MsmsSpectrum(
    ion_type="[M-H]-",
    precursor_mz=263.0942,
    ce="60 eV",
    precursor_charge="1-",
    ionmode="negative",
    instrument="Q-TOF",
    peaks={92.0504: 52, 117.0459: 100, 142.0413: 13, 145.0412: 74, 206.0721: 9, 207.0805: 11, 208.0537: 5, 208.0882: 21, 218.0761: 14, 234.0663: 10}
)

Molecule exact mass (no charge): 264.1011
Which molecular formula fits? C15H12N4O
To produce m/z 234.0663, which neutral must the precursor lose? CH3N
Structure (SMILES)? O=C(Nc1cnc2ccccc2n1)c1cncc(C)c1
Name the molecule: 5-methyl-N-(quinoxalin-2-yl)pyridine-3-carboxamide
